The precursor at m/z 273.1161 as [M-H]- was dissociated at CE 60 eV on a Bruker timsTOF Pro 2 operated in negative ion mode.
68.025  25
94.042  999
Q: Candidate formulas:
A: C6H17ClF2N8 (+0.4 ppm), C14H15FN4O (+1.4 ppm), C11H21F3O2S (+7.1 ppm), C10H21ClF2N2O2 (-9.4 ppm); 21 CHNOPSFCl formulas within 10 ppm
Q: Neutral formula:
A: C14H15FN4O
Q: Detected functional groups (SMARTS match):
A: amide, benzene ring, aryl fluoride
Q: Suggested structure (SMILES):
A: CC(NC(=O)C1(c2cccc(F)c2)CC1)c1nc[nH]n1
